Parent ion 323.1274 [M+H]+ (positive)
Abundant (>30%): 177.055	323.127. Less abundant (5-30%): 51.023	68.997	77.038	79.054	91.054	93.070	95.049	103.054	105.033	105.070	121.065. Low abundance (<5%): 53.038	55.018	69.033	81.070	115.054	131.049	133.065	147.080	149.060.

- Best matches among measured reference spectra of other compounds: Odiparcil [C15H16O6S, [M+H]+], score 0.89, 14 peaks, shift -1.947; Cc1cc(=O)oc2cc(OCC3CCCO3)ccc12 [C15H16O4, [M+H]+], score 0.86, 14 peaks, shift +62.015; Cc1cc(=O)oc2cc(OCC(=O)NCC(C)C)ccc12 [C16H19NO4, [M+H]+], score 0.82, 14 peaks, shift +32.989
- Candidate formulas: C12H22N2O6S (+0.8 ppm), C20H18O4 (-1.2 ppm), C21H19FS (+3.0 ppm), C14H27O2PS2 (+3.5 ppm); 30 CHNOPSFCl formulas within 5 ppm
- Which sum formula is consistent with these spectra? C20H18O4
- Any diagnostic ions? 105.033 = benzoyl, 77.038 = phenyl
- Chemotaxonomic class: Organic oxygen compounds > Organooxygen compounds
- Top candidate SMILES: c1cc(OC(CC)C(=O)c2ccccc2)cc2oc(=O)cc(C)c12
- Instrument: Orbitrap ID-X, MSn scans merged into one pseudo-MS2
- CE: NCE 20/30/40/60 merged
